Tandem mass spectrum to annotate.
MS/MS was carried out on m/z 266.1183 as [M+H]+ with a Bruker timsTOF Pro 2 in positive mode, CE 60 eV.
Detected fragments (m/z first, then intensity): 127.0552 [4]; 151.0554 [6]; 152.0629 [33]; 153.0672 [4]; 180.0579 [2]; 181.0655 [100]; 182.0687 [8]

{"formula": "C17H15NO2", "smiles": "C=CCNC(=O)C1c2ccccc2Oc2ccccc21", "name": "N-(prop-2-en-1-yl)-9H-xanthene-9-carboxamide"}
